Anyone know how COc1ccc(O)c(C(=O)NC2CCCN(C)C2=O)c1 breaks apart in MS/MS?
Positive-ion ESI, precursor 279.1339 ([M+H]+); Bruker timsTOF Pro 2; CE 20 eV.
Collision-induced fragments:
84.0812;4 C5H10N+, 129.1029;100 C6H13N2O+, 151.0398;16 C8H7O3+, 261.1243;6 C14H17N2O3+, 279.1351;17 C14H19N2O4+
CCS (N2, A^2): 162.4
